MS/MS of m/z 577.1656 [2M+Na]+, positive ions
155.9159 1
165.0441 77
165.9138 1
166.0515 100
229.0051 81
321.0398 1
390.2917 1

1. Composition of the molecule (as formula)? C13H15N3O2S
2. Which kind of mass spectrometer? Bruker timsTOF Pro 2
3. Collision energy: 60 eV
4. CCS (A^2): 231.6
